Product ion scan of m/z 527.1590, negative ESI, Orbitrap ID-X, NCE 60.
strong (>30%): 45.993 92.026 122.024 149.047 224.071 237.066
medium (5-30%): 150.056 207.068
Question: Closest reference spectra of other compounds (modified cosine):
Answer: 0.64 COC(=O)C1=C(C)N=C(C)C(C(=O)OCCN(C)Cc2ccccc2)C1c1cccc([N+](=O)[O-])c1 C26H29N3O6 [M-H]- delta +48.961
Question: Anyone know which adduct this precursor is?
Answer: [M+Cl]-
Question: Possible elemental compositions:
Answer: C27H28N2O7 (-0.1 ppm), C19H38ClO10P (+1.0 ppm), C39H24 (+3.7 ppm), C16H30ClN10O4P (+3.7 ppm), C17H26F6N6O4 (-4.8 ppm); 164 CHNOPSFCl formulas within 5 ppm
Question: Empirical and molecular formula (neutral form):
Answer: C27H28N2O7
Question: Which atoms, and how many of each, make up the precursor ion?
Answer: C27H28ClN2O7-
Question: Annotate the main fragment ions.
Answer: 237.066 C14H9N2O2-; 150.056 C8H8NO2-; 122.024 C6H4NO2-; 45.993 NO2-
Question: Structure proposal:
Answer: COCCOC(=O)C1=C(C)NC(C)=C(C(=O)OCC=Cc2ccccc2)C1c1cccc([N+](=O)[O-])c1
Question: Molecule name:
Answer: cilnidipine
